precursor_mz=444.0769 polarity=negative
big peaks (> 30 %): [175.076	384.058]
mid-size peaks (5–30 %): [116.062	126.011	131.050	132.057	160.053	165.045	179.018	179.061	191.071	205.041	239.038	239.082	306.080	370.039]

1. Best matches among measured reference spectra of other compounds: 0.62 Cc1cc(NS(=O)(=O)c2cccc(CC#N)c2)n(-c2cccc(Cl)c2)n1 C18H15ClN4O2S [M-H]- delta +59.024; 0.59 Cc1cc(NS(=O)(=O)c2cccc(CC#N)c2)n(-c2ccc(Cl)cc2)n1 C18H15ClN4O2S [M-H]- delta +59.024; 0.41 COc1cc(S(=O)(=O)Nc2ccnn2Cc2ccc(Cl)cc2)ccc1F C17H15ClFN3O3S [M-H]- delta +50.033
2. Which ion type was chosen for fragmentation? [M-H]-
3. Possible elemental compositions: C20H17F2N5OS2 (-0.2 ppm), C16H20ClN5O6S (+4.3 ppm), C21H20ClN3O4S (-4.8 ppm), C15H23F3N3O3PS2 (-6.5 ppm); 309 CHNOPSFCl formulas within 10 ppm
4. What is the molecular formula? C21H20ClN3O4S
5. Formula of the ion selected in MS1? C21H19ClN3O4S-
6. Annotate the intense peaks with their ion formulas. 384.058 C19H15ClN3O2S-; 179.018 C9H7O2S-; 175.076 C11H11O2-
7. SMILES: COC(=O)C1(c2ccc(S(=O)(=O)Nc3cc(C)nn3-c3ccc(Cl)cc3)cc2)CC1
8. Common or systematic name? methyl 1-(4-{[1-(4-chlorophenyl)-3-methyl-1H-pyrazol-5-yl]sulfamoyl}phenyl)cyclopropane-1-carboxylate
9. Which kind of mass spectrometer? Bruker timsTOF Pro 2
10. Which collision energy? 60 eV
11. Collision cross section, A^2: 206.8
